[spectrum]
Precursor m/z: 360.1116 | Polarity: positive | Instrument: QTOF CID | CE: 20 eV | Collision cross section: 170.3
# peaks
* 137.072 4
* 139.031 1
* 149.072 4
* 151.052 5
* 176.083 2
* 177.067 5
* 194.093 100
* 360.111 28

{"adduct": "[M+H]+", "formula": "C18H18ClN3O3", "fragments": "194.093 C9H12N3O2+, 177.067 C9H9N2O2+, 137.072 C7H9N2O+", "rdbe": "11", "smiles": "NC(=O)c1ncoc1C1C2CC1N(C(=O)CCc1ccc(Cl)cc1)C2"}
